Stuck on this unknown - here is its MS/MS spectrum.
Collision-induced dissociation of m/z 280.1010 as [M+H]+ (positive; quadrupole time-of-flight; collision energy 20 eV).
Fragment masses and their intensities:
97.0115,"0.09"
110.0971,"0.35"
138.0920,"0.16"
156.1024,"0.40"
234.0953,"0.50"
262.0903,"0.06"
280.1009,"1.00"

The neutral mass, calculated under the [M+H]+ assumption, is 280.1010 - 1.0073 = 279.0937 Da.
Neutral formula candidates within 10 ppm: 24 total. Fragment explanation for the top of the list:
C14H17NO3S +2.9 ppm, 94%
C10H17NO8 -6.1 ppm, 58%
C8H18N5O2PS +6.6 ppm, 64%
With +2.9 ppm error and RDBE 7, C14H17NO3S fits the fragments better than the alternatives.
MS2 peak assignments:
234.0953 C13H16NOS+, loss of formic acid (or H2O + CO) (CH2O2)
156.1024 C8H14NO2+, loss of C6H4OS
138.0920 C8H12NO+, loss of C6H6O2S
110.0971 C7H12N+, loss of C7H6O3S
97.0115 C5H5S+, loss of C9H13NO3
Conclusion: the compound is O=C(Cc1ccsc1)N1CC2CCCC2(C(=O)O)C1, formula C14H17NO3S.
